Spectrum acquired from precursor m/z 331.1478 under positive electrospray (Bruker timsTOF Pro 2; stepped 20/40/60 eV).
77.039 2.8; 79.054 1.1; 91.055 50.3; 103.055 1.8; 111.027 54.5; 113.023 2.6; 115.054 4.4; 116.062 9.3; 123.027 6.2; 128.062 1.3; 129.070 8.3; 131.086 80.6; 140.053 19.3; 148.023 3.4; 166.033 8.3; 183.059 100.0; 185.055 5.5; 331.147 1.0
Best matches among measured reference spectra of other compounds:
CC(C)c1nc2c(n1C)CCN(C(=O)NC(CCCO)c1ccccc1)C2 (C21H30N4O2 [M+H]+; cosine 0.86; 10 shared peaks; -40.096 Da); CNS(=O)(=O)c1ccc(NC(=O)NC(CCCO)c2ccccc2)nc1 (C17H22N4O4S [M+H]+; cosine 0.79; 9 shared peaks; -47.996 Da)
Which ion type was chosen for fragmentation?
[M+H]+
Formula:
C18H22N2O2S
State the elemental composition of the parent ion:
C18H23N2O2S+
Predicted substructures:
alcohol, urea, benzene ring, thiophene
What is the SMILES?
O=C(NC(CCCO)c1ccccc1)N1CCc2sccc2C1
